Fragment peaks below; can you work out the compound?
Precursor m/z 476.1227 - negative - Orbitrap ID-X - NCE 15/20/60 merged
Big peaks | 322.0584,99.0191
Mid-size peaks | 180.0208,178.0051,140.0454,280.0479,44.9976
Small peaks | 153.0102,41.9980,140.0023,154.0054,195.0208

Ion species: [M+HCOO]-. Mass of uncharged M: 431.1248. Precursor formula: C22H23ClN3O7-. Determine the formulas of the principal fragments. 44.9976 CHO2-; 41.9980 CNO-. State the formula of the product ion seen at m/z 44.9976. CHO2-. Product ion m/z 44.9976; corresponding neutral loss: C21H22ClN3O5. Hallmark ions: 41.9980 = cyanate. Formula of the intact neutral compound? C21H22ClN3O5. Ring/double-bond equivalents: 12. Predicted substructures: amide; lactam; carbamate; benzene ring; aryl chloride. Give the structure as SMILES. c1(COC(=O)NCC(=O)NCCN2Cc3cc(Cl)ccc3OCC2=O)ccccc1.
